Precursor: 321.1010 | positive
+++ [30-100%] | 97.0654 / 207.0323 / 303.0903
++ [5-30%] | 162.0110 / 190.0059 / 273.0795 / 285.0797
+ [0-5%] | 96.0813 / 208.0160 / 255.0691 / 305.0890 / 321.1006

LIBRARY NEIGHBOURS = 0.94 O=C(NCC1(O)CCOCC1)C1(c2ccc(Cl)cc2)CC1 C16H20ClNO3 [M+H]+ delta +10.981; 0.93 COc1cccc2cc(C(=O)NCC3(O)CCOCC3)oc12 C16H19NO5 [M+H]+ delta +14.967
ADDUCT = [M+H]+
FORMULA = C16H17ClN2O3
FRAGMENTS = 303.0903 C16H16ClN2O2+, 207.0323 C10H8ClN2O+, 97.0654 C6H9O+
SMILES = C1COCCC1(O)CNC(=O)c1ccc2ccc(Cl)cc2n1
INSTRUMENT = Bruker timsTOF Pro 2
COLLISION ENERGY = 20 eV
